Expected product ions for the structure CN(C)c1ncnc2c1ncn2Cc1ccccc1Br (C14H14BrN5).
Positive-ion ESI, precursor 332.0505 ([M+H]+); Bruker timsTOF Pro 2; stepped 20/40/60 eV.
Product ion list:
x 89.039 intensity 11 | x 90.047 intensity 19 | x 168.965 intensity 100 | x 252.125 intensity 2 | x 332.051 intensity 82
